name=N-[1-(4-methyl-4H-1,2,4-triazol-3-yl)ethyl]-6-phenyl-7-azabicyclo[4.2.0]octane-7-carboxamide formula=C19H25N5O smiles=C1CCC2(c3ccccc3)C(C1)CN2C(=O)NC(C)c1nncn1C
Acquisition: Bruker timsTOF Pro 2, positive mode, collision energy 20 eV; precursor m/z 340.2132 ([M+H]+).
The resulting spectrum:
84.056 = 294, 110.072 = 44, 127.098 = 1000, 153.077 = 945, 170.104 = 24, 171.117 = 54, 182.104 = 102, 188.144 = 170, 340.213 = 187
CCS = 178.5
